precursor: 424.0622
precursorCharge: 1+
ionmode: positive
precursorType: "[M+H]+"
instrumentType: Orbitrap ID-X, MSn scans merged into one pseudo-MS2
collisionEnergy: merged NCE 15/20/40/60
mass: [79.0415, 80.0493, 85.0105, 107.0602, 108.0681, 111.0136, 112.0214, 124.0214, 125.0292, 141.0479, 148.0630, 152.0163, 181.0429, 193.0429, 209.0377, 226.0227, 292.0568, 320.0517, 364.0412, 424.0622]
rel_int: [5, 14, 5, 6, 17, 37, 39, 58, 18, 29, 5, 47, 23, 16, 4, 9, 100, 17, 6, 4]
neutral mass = 423.0559
candidate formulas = C16H13N3O11 (-0.2 ppm), C25H10FNO5 (+1.5 ppm), C17H17N3O6S2 (-2.3 ppm), C13H18F4NO6PS (+4.9 ppm); 126 CHNOPSFCl formulas within 5 ppm
formula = C17H17N3O6S2
fragments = 152.0163 C7H6NOS+, 141.0479 C6H9N2S+, 124.0214 C6H6NS+, 112.0214 C5H6NS+, 111.0136 C5H5NS+
smiles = CC(=O)OCC1=C(C(=O)O)N2C(=O)C(NC(=O)CSc3ccncc3)C2SC1
name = cephapirin
